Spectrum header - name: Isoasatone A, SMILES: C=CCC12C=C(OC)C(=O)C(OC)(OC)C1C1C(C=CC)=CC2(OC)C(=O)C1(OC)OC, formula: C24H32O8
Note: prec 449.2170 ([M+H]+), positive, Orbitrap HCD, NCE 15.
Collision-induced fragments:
peaks <- data.frame(mz = c(75.0439, 165.0910, 191.0703, 193.0859, 223.0967, 261.0910, 289.0863, 293.1177, 298.1202, 299.1280, 321.1124, 325.1436, 327.1227, 329.1755, 338.1152, 344.1253, 353.1381, 357.1695, 385.1645, 389.1959),
  intensity = c(5, 8, 15, 100, 55, 7, 6, 28, 6, 10, 75, 32, 10, 8, 6, 6, 94, 38, 48, 14),
  assignment = c("C3H7O2+", "C10H13O2+", "C11H11O3+", "C11H13O3+", "C12H15O4+", "C18H13O2+", NA, "C19H17O3+", "C18H18O4+", "C18H19O4+", "C20H17O4+", "C20H21O4+", "C19H19O5+", "C20H25O4+", "C20H18O5+", "C19H20O6+", "C21H21O5+", "C21H25O5+", "C22H25O6+", "C22H29O6+"))
